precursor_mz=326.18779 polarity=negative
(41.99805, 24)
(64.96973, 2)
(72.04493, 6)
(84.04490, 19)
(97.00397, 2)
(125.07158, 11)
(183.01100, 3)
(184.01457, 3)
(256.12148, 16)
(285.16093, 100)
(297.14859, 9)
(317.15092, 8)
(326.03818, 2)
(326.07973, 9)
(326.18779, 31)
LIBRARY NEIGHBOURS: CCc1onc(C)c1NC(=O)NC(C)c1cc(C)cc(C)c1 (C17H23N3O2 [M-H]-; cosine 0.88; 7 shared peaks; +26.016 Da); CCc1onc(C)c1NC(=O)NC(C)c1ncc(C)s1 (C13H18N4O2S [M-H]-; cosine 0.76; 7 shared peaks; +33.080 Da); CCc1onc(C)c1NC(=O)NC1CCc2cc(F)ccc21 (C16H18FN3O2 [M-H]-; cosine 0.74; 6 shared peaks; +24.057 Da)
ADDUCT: [M-H]-
NEUTRAL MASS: 327.1947
CANDIDATE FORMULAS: C11H27ClFN7O (+0.3 ppm), C12H25N9S (-0.9 ppm), C19H25N3O2 (+1.2 ppm), C16H29ClF3N (+3.1 ppm), C18H30ClNO2 (-4.4 ppm); 14 CHNOPSFCl formulas within 5 ppm
FORMULA: C19H25N3O2
PRECURSOR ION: C19H24N3O2-
DIAGNOSTIC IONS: 41.99805 = cyanate
SMILES: n1oc(CC)c(NC(=O)NCC2CCc3ccccc3CC2)c1C
INSTRUMENT: Orbitrap ID-X
COLLISION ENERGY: NCE 15/20/60 merged
